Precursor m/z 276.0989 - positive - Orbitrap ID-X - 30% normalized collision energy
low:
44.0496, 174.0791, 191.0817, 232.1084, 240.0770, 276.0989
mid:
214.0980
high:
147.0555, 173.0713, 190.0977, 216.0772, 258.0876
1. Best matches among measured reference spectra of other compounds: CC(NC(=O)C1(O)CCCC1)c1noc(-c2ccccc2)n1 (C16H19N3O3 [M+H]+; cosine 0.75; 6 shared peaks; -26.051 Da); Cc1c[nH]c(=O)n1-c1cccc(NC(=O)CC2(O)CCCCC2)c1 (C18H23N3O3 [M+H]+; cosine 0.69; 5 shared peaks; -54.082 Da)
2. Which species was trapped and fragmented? [M+H]+
3. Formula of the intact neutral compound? C13H13N3O4
4. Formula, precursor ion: C13H14N3O4+
5. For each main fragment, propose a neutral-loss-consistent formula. 258.0876 C13H12N3O3+; 232.1084 C12H14N3O2+; 216.0772 C11H10N3O2+; 214.0980 C12H12N3O+; 190.0977 C10H12N3O+; 173.0713 C10H9N2O+; 147.0555 C8H7N2O+
6. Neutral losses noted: H2O (water) to 258.0876; CO2 (carbon dioxide) to 232.1084; C2H4O2 (acetic acid) to 216.0772
7. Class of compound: Organoheterocyclic compounds > Diazanaphthalenes > Benzodiazines
8. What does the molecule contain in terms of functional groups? carboxylic acid; amide; benzene ring; pyrimidine
9. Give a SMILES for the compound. CC(NC(=O)CC(=O)O)c1nc(=O)c2ccccc2[nH]1
